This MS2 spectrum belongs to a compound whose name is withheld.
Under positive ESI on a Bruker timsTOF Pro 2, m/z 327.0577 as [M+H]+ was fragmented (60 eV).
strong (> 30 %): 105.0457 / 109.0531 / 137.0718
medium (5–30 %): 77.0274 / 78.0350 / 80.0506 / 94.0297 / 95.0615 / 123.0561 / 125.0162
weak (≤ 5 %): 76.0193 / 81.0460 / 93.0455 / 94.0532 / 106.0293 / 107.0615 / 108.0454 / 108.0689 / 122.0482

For [M+H]+ the neutral molecule weighs 327.0577 - 1.0073 = 326.0504.
106 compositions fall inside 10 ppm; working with C14H15ClN2O3S (+3.8 ppm; RDBE 8).
Here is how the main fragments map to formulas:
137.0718 C7H9N2O+, loss of C7H7ClO2S
125.0162 C5H5N2S+, loss of C9H11ClO3
123.0561 C6H7N2O+, loss of C8H9ClO2S
95.0615 C5H7N2+, loss of C9H9ClO3S
94.0297 C5H4NO+, loss of C9H12ClNO2S
93.0455 C5H5N2+, loss of C9H11ClO3S
80.0506 C5H6N+, loss of C9H10ClNO3S
78.0350 C5H4N+, loss of C9H12ClNO3S
77.0274 C5H3N+, loss of C9H13ClNO3S
Each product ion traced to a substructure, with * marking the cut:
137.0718 *NCc1ccnc(OC)c1
123.0561 *NCc1ccnc(O*)c1
94.0297 *Oc1cc(*)ccn1
80.0506 *c1ccnc(*)c1
So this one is 1-(2-chlorophenyl)-N-[(2-methoxypyridin-4-yl)methyl]methanesulfonamide, C14H15ClN2O3S, with SMILES COc1cc(CNS(=O)(=O)Cc2ccccc2Cl)ccn1.
Some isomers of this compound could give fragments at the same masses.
